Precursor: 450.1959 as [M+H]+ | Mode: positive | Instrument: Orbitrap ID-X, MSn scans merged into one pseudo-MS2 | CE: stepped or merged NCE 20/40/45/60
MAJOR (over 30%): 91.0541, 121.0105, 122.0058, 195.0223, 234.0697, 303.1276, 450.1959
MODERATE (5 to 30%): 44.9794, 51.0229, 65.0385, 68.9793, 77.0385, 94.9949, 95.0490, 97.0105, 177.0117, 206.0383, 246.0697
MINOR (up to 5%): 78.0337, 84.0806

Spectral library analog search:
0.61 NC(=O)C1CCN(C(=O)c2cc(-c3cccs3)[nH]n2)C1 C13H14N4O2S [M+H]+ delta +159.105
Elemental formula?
C24H27N5O2S
Peak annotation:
303.1276 C15H19N4OS+; 246.0697 C12H12N3OS+; 234.0697 C11H12N3OS+; 206.0383 C9H8N3OS+; 177.0117 C8H5N2OS+; 95.0490 C6H7O+; 91.0541 C7H7+; 65.0385 C5H5+
If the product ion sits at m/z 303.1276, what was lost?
C9H9NO
double_bond_equivalents:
14
SMILES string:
O=C(c1cc(-c2cccs2)[nH]n1)N1CCCN(C2CCN(Cc3ccccc3)C2=O)CC1
Name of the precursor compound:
1-BENZYL-3-{4-[3-(THIOPHEN-2-YL)-1H-PYRAZOLE-5-CARBONYL]-1,4-DIAZEPAN-1-YL}PYRROLIDIN-2-ONE
